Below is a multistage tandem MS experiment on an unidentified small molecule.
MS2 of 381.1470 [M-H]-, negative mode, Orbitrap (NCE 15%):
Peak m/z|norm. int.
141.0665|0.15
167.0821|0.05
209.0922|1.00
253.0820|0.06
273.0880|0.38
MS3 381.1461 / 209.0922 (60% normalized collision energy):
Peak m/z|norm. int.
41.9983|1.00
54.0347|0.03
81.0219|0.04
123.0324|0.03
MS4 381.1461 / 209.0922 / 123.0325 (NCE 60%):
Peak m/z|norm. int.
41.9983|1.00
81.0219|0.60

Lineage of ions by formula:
C18H22FN2O6-, minus C8H9FO3 gives C10H13N2O3-, minus C4H8NO gives C6H5NO2-
What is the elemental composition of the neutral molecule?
C18H23FN2O6
Proposed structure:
CC(C)C(NC(=O)OCc1ccccc1)C(=O)NC(CC(=O)O)C(=O)CF
